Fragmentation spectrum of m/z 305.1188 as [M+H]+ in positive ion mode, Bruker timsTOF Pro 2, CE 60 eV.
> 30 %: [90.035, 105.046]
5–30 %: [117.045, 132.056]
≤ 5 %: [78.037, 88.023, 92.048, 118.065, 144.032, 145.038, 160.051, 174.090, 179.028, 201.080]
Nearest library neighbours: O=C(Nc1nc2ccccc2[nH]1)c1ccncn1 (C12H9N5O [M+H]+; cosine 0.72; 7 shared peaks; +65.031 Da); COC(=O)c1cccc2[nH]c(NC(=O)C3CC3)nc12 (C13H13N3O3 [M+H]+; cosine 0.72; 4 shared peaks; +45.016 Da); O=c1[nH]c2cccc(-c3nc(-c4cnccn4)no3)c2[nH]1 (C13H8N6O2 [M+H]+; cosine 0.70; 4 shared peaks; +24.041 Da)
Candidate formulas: C13H16N6OS (+2.9 ppm), C14H17N4O2P (+8.6 ppm), C15H16F4O2 (+9.5 ppm); 49 CHNOPSFCl formulas within 10 ppm
Q: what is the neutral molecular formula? C13H16N6OS
Proposed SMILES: C1CCSCCN1C(=O)c1cccc(-n2nnnc2N)c1
